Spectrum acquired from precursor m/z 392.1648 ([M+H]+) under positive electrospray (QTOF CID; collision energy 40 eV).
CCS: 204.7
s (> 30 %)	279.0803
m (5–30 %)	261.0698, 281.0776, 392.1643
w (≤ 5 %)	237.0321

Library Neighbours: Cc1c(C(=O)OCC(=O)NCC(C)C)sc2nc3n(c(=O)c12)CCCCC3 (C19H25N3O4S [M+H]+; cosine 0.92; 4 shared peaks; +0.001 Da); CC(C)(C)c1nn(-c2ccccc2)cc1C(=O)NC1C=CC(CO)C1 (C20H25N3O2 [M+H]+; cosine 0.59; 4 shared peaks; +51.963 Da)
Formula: C19H25N3O4S
Fragments: 279.0803 C13H15N2O3S+, 261.0698 C13H13N2O2S+
Smiles: Cc1c(C(=O)OCC(=O)NC(C)(C)C)sc2nc3n(c(=O)c12)CCCCC3
